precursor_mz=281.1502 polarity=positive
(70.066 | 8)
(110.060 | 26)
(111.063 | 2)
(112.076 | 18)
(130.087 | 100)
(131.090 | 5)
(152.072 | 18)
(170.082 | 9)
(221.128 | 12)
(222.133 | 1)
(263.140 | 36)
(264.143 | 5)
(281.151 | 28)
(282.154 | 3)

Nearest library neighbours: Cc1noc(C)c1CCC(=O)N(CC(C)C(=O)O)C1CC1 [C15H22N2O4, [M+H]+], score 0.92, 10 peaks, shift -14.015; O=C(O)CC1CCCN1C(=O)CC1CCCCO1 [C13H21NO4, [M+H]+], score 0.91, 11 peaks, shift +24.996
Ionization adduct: [M+H]+
Neutral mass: 280.1423
Formula: C14H20N2O4
Proposed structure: Cc1noc(C)c1CCC(=O)N(CCC(=O)O)C1CC1
So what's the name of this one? 3-[N-cyclopropyl-3-(3,5-dimethyl-1,2-oxazol-4-yl)propanamido]propanoic acid
Instrument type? Bruker timsTOF Pro 2
Which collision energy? 20 eV
Collision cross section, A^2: 158.4
